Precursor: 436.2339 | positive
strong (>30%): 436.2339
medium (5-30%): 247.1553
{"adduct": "[M+H]+", "candidate_formulas": "C21H33ClF3N3O (+0.5 ppm), C24H29N5O3 (-1.0 ppm), C24H32ClF2N3 (+3.1 ppm), C17H35F2NO9 (-3.1 ppm), C21H30FN5O4 (-3.6 ppm); 46 CHNOPSFCl formulas within 5 ppm", "formula": "C24H29N5O3", "fragments": "247.1553 C13H19N4O+", "smiles": "CCc1ccc2occ(C(=O)NC3CCCN(c4cc(N5CCOCC5)ncn4)C3)c2c1", "instrument": "Orbitrap ID-X", "collision_energy": "NCE 20%"}
